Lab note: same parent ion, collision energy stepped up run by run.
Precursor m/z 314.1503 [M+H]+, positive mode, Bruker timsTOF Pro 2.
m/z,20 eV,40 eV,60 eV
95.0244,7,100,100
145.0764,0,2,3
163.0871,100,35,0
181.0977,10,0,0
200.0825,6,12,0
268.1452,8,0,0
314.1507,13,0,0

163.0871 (C9H11N2O+) is most intense at low collision energy but is overtaken by 95.0244 (C4H3N2O+) at high collision energy.
Assign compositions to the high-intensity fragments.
200.0825 C11H10N3O+, 163.0871 C9H11N2O+, 95.0244 C4H3N2O+
Empirical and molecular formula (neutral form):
C17H19N3O3
What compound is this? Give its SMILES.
O=C(O)Cc1cccc(NC(=O)c2ccn(C3CCCC3)n2)c1
